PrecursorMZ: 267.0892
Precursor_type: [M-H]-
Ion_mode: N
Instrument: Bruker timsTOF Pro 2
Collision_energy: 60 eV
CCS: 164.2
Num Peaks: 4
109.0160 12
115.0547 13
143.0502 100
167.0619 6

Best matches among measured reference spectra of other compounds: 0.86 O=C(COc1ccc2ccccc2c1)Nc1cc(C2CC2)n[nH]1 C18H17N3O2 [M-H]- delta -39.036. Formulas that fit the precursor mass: C14H12N4O2 (+1.7 ppm), C14H20OS2 (+3.4 ppm), C8H17ClN4O4 (+9.9 ppm); 22 CHNOPSFCl formulas within 10 ppm. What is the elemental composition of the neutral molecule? C14H12N4O2. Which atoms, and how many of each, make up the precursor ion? C14H11N4O2-. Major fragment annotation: 143.0502 C10H7O-; 115.0547 C9H7-; 109.0160 C3HN4O-. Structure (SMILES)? O=C(COc1cccc2ccccc12)Nc1nnc[nH]1.
